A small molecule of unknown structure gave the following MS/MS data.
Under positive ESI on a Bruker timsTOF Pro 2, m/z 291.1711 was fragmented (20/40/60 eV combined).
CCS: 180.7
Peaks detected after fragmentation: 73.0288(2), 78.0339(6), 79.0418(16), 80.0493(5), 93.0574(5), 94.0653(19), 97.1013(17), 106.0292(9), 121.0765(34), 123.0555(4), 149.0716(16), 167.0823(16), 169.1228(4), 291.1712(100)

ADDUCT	[M+H]+
FORMULA	C16H22N2O3
GROUPS	ester; amide; pyridine
SMILES	CC1CCCC(C(=O)OCCNC(=O)c2ccncc2)C1
NAME	2-[(pyridin-4-yl)formamido]ethyl 3-methylcyclohexane-1-carboxylate
